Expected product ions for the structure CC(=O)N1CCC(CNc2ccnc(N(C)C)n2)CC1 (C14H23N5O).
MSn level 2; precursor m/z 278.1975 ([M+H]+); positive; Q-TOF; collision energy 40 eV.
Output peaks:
98.097 1.00 C6H12N+
108.056 0.02 C5H6N3+
122.072 0.08 C6H8N3+
123.080 0.04 C8H11O+
137.083 0.03 C6H9N4+
139.098 0.62 C6H11N4+
151.098 0.05 C7H11N4+
152.107 0.05
219.162 0.03 C12H19N4+
236.187 0.05 C12H22N5+
278.199 0.40 C14H24N5O+
